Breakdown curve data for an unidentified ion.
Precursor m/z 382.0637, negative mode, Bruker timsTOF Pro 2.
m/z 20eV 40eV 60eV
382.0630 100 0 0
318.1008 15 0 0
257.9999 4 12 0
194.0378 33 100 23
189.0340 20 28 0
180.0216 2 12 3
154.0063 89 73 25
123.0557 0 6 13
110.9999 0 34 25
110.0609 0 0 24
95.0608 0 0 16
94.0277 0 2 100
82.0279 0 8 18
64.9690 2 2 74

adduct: [M-H]-
fragments: 257.9999 C10H9ClNO3S-, 194.0378 C10H9ClNO-, 189.0340 C6H9N2O3S-, 180.0216 C9H7ClNO-, 154.0063 C7H5ClNO-, 123.0557 C6H7N2O-, 110.9999 C6H4Cl-, 110.0609 C6H8NO-
formula: C16H18ClN3O4S
smiles: CCc1cc(CNS(=O)(=O)C2CN(C(=O)c3cccc(Cl)c3)C2)on1
